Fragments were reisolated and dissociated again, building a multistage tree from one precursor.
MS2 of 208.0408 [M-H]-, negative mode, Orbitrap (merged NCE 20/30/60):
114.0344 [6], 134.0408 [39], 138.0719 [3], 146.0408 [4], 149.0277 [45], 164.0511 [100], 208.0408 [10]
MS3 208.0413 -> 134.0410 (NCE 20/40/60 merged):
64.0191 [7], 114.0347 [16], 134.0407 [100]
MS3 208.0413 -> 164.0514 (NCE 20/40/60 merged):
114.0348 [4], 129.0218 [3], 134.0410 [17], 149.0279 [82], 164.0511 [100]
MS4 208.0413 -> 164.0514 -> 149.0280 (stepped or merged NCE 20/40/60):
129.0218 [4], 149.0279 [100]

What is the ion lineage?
C10H7FNO3- -(C2H2O3)-> C8H5FN-
C10H7FNO3- -(CO2)-> C9H7FNO- -(CH3)-> C8H4FNO-
1. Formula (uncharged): C10H8FNO3
2. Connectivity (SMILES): c1(F)ccc2c(c1)CC(=O)N2CC(=O)O
